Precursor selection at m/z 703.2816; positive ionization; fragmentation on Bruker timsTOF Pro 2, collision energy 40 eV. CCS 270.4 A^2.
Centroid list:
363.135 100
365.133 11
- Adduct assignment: [2M+Na]+
- neutral_monoisotopic_mass: 340.1457
- Assigned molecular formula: C16H24N2O4S
